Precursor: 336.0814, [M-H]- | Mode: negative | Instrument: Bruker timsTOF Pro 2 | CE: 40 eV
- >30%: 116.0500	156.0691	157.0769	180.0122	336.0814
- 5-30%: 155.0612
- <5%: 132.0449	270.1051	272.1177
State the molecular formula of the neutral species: C18H15N3O2S
Identify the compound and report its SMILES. Cc1ccc(NS(=O)(=O)c2ccc(CC#N)cc2)c2cccnc12
